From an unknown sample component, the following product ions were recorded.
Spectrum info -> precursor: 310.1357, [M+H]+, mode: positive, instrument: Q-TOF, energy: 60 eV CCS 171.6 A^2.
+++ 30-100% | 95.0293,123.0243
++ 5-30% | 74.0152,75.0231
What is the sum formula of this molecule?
C18H16FN3O
Write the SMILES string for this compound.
c1c(C)cnn1-c1ccc(C)cc1NC(=O)c1ccccc1F
